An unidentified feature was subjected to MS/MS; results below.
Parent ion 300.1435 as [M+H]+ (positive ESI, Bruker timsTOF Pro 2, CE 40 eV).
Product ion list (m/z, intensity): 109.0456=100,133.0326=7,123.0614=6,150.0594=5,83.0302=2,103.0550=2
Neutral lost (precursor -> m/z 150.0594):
C10H11F
Which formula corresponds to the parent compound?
C15H22FNO2S
Functional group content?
secondary amine; benzene ring; aryl fluoride
Enter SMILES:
CC(C)(CNC1CCCS(=O)(=O)C1)c1ccccc1F
